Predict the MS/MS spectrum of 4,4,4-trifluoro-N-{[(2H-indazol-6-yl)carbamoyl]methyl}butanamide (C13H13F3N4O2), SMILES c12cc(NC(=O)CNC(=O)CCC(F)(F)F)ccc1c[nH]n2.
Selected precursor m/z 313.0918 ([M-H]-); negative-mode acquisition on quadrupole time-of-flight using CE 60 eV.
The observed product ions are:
Dominant: 104.051 [C4H7FNO-], 132.057 [C7H6N3-]
Intermediate: 91.030, 103.042, 112.020 [C5H3FNO-], 161.072, 189.078 [C9H9N4O-]
Minor: 131.049, 158.037
CCS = 173.3
